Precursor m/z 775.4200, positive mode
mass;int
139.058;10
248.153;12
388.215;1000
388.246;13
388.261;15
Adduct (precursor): [2M+H]+. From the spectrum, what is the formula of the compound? C20H26FN5O2. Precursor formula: C40H53F2N10O4+. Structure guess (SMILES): CNC(=O)c1nc(C)c(C)c(N2CCC(NCc3ccc(OC)c(F)c3)C2)n1. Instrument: Bruker timsTOF Pro 2. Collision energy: 40 eV. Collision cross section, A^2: 268.3.
